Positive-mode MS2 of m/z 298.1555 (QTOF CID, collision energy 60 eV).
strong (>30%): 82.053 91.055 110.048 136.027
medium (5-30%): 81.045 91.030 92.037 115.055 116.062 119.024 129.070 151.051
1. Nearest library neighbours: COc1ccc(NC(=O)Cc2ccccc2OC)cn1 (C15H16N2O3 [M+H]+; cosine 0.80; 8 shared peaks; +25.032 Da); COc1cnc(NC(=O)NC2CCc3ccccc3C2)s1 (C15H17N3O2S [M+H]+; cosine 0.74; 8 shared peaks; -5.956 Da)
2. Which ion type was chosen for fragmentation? [M+H]+
3. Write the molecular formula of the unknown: C17H19N3O2
4. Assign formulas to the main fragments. 136.027 C6H4N2O2+; 110.048 C5H6N2O+; 92.037 C5H4N2+; 91.055 C7H7+; 82.053 C4H6N2+
5. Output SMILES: COc1ncccc1NC(=O)NC(c1ccccc1)C1CC1
6. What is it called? 1-[cyclopropyl(phenyl)methyl]-3-(2-methoxypyridin-3-yl)urea
